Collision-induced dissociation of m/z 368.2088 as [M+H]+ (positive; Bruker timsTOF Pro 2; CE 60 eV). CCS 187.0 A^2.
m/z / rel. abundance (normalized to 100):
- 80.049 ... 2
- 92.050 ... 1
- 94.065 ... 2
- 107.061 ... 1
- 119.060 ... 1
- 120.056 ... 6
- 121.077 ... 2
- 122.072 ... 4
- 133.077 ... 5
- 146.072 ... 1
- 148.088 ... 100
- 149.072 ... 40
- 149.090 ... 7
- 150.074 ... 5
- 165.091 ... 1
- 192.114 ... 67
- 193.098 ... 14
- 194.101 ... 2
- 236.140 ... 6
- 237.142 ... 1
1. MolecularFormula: C20H25N5O2
2. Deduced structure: Cc1nc2ccccc2n1CCNC(=O)c1nn(C)c2c1CC(C)OC2C
